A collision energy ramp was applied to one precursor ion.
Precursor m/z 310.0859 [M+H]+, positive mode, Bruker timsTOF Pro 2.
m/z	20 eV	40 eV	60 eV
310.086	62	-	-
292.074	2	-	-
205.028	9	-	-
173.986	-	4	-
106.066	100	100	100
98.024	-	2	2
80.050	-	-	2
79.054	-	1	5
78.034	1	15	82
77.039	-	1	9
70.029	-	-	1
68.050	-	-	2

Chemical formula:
C13H15N3O4S
Any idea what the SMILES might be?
CNS(=O)(=O)c1ccc(C(=O)NC(C)c2ccccn2)o1
